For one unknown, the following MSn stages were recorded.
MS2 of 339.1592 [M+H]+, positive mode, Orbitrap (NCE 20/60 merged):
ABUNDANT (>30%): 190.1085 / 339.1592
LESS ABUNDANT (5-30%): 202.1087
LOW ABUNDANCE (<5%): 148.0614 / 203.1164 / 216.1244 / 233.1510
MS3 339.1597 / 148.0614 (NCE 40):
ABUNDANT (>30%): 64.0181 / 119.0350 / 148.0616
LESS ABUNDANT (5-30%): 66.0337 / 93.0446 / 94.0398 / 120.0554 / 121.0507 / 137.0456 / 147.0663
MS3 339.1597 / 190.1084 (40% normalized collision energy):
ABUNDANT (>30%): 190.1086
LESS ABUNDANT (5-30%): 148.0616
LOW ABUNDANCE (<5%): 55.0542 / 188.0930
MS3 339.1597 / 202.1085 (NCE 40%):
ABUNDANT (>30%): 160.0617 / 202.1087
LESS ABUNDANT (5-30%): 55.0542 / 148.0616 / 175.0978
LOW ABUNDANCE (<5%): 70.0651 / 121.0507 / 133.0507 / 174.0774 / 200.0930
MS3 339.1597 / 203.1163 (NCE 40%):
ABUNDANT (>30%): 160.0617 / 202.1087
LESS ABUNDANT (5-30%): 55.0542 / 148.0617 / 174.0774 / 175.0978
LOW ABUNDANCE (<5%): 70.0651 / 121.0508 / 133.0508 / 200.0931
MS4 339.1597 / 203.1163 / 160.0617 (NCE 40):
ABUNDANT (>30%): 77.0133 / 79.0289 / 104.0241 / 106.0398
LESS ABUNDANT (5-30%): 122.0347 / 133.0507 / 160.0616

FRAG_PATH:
C14H23N6O2S+, minus C8H17NO2S gives C6H6N5+
C14H23N6O2S+, minus C5H11NO2S gives C9H12N5+
C14H23N6O2S+, minus C4H11NO2S gives C10H12N5+
C14H23N6O2S+, minus C4H10NO2S gives C10H13N5+, minus C3H7 gives C7H6N5+
Formula	C14H22N6O2S
Smiles	O=S(=O)(CCC)NCCn1ncc2c(N3CCCC3)ncnc21
